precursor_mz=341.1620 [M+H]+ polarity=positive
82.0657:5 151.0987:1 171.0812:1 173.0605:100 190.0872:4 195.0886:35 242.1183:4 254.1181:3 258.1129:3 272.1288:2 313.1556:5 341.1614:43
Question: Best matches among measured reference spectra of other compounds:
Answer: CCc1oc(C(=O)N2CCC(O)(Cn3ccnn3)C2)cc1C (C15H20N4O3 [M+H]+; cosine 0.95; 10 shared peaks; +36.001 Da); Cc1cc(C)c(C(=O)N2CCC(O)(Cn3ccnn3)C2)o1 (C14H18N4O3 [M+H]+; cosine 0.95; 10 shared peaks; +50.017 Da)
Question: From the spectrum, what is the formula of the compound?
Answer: C18H20N4O3
Question: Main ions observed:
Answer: 258.1129 C15H16NO3+, 242.1183 C15H16NO2+, 195.0886 C8H11N4O2+, 190.0872 C11H12NO2+, 173.0605 C11H9O2+, 82.0657 C5H8N+
Question: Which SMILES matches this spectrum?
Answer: Cc1c(C(=O)N2CCC(O)(Cn3ccnn3)C2)oc2c(C)cccc12
Question: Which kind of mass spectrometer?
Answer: Bruker timsTOF Pro 2
Question: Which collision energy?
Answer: 20 eV
